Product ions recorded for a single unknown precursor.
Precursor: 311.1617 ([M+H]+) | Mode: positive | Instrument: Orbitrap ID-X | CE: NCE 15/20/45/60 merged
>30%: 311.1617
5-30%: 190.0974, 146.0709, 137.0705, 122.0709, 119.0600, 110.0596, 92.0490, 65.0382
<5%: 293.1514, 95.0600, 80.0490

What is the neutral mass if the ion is [M+H]+? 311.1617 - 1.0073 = 310.1544 Da.
17 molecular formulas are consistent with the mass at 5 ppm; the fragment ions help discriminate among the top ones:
C16H18N6O +0.7 ppm, 100%
C13H19FN6O2 -3.0 ppm, 100%
C14H23N4O2P -4.6 ppm, 100%
C11H18F4N6 +4.9 ppm, 43%
Rather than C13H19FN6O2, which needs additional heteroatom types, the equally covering C16H18N6O is selected (+0.7 ppm, RDBE 11).
Subformula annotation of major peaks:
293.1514 C16H17N6+, loss of water (H2O)
190.0974 C10H12N3O+, loss of C6H7N3
146.0709 C8H8N3+, loss of C8H11N3O
122.0709 C6H8N3+, loss of C10H11N3O
119.0600 C7H7N2+, loss of C9H12N4O
Fragment-to-structure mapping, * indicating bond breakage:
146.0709 *CCN(CC*)c1ncccn1
119.0600 *c1cc(C2CC2)ncn1
It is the C16H18N6O compound drawn as O=C(c1cc(C2CC2)ncn1)N1CCN(c2ncccn2)CC1.
